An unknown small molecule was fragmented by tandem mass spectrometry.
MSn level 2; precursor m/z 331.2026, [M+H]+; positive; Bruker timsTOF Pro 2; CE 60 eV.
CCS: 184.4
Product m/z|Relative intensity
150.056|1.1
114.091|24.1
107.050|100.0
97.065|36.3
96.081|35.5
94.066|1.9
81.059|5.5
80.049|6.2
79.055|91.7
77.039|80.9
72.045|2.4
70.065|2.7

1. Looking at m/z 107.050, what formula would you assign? C7H7O+
2. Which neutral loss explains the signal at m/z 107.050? C12H20N2O2
3. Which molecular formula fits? C19H26N2O3
4. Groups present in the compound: urea, benzene ring
5. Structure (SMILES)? C1CCCC1Oc1cccc(CNC(=O)NC2CC3CCC2O3)c1
